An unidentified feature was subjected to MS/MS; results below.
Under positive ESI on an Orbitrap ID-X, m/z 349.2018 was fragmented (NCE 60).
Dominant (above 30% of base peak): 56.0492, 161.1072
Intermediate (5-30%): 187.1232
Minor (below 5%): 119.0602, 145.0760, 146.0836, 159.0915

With [M+H]+ as the ion type, we get M = 349.2018 - 1.0073 = 348.1945.
5 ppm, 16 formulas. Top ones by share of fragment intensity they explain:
C11H22F2N10O -0.3 ppm, 98%
C21H24N4O -1.4 ppm, 100%
C16H24F4N4 +2.3 ppm, 95%
C14H21FN10 +3.0 ppm, 100%
C18H25FN4O2 -4.7 ppm, 100%
Candidates C21H24N4O and C14H21FN10 explain the spectrum equally; C21H24N4O is correct (-1.4 ppm, RDBE 12).
Candidate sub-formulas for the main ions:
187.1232 C12H15N2+, loss of C9H10N2O
161.1072 C10H13N2+, loss of C11H12N2O
56.0492 C3H6N+, loss of C18H19N3O
Fragment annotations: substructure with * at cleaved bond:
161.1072 *n1c(C(C)C)nc2ccccc21
56.0492 *C1CN(*)C1
Record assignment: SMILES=Cc1ccc(NC(=O)N2CC(n3c(C(C)C)nc4ccccc43)C2)cc1; formula=C21H24N4O
